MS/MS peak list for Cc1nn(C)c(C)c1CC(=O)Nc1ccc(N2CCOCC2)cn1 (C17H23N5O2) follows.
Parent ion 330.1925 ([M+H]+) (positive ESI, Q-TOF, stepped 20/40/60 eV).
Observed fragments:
# >30%
123.0921 [C7H11N2+] / 180.1136 [C9H14N3O+] / 330.1932 [C17H24N5O2+]
# 5-30%
95.0615 [C5H7N2+] / 96.0686 [C5H8N2+] / 151.0870 [C8H11N2O+]
